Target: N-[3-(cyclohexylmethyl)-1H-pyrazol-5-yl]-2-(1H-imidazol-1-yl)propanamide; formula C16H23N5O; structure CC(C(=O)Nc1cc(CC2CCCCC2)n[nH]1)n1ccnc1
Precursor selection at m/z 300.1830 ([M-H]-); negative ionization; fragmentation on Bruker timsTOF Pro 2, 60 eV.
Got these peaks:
67.030;69% = C3H3N2-, 93.045;7% = C5H5N2-, 95.047;5% = C4H5N3-
95.050;6%, 121.028;99% = C5H3N3O-, 121.063;2%
174.066;3%, 178.135;100% = C10H16N3-, 188.119;2% = C11H14N3-
204.114;78% = C11H14N3O-
